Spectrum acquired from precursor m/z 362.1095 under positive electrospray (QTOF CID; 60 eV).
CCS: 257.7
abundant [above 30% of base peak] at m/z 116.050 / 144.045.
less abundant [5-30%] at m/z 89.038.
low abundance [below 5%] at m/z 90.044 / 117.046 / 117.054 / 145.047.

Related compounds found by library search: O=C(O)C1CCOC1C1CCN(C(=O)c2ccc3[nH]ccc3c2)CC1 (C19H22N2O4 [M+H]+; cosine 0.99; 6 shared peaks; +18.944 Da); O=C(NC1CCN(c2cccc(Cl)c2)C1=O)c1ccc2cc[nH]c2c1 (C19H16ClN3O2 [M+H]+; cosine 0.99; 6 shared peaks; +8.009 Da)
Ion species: [M+H]+
Q: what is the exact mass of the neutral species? 361.1038
From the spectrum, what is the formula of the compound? C18H14F3N3O2
Annotated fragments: 144.045 C9H6NO+, 116.050 C8H6N+, 89.038 C7H5+
Structure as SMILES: O=C(Nc1ccccc1C(=O)NCC(F)(F)F)c1ccc2cc[nH]c2c1
Compound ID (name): N-{2-[(2,2,2-trifluoroethyl)carbamoyl]phenyl}-1H-indole-6-carboxamide
